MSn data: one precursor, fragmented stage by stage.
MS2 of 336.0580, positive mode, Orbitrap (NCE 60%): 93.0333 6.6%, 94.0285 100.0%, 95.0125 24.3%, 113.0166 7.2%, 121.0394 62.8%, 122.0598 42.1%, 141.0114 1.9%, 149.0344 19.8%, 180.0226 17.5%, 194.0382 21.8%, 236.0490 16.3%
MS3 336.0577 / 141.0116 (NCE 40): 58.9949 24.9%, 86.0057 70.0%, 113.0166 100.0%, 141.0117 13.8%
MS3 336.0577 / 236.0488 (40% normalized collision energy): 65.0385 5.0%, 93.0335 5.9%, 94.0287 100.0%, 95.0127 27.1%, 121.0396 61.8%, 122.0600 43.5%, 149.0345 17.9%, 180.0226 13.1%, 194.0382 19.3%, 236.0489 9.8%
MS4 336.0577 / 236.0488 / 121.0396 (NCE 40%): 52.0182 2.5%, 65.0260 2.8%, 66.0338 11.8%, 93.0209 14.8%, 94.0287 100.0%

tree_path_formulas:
C13H14N5O2S2+, minus C8H9N3OS gives C5H5N2OS+
C13H14N5O2S2+, minus C3H4N2S gives C10H10N3O2S+
ADDUCT: [M+H]+
FORMULA: C13H13N5O2S2
SMILES: CCn1c(SCC(=O)Nc2nccs2)nnc1-c1ccco1
NAME: 2-{[4-ethyl-5-(furan-2-yl)-4H-1,2,4-triazol-3-yl]sulfanyl}-N-(1,3-thiazol-2-yl)acetamide
